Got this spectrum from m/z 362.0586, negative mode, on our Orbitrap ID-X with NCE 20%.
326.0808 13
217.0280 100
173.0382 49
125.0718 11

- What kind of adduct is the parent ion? [M+Cl]-
- Candidate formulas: C13H23ClFNOS2 (-0.5 ppm), C8H16Cl2FN9 (+0.7 ppm), C13H17N3O5S (+0.9 ppm), C12H15FN5O3P (-1.4 ppm); 36 CHNOPSFCl formulas within 5 ppm
- Chemical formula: C13H17N3O5S
- Label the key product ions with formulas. 326.0808 C13H16N3O5S-; 125.0718 C6H9N2O-
- Enter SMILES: CCN1C=C(C(=O)OCc2c(C)noc2C)C(C)=NS1(=O)=O
- What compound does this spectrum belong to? (3,5-DIMETHYL-4-ISOXAZOLYL)METHYL 2-ETHYL-5-METHYL-2H-1,2,6-THIADIAZINE-4-CARBOXYLATE 1,1-DIOXIDE
